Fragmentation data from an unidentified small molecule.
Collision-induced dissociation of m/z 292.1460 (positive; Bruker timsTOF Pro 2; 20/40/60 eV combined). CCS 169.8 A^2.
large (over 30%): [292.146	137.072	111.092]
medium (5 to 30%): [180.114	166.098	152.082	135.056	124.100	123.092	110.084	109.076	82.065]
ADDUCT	[M+H]+
FORMULA	C15H18FN3O2
NAME	N-[2-(3-fluorophenoxy)ethyl]-1,3,5-trimethyl-1H-pyrazole-4-carboxamide
SMILES	c1ccc(F)cc1OCCNC(=O)c1c(C)nn(C)c1C
